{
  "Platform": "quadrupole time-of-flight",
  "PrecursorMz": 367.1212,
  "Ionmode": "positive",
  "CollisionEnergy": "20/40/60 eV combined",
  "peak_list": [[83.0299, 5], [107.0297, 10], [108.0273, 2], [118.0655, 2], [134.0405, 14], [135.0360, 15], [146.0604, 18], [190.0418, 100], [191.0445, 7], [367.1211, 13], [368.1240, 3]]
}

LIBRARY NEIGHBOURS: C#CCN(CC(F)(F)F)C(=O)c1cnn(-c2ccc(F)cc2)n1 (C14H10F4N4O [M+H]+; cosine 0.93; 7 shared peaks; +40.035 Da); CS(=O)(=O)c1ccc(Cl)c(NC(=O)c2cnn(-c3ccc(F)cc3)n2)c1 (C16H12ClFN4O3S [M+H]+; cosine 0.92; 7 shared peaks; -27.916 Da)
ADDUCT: [M+H]+
CANDIDATE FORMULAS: C12H21F3O9 (+0.4 ppm), C19H15FN4O3 (+3.0 ppm), C12H20FN4O6P (+9.5 ppm); 124 CHNOPSFCl formulas within 10 ppm
FORMULA: C19H15FN4O3
FRAGMENTS: 190.0418 C9H5FN3O+; 146.0604 C9H8NO+
SMILES: COC(=O)c1ccc2c(c1)CCN2C(=O)c1cnn(-c2ccc(F)cc2)n1
NAME: methyl 1-[2-(4-fluorophenyl)-2H-1,2,3-triazole-4-carbonyl]-2,3-dihydro-1H-indole-5-carboxylate
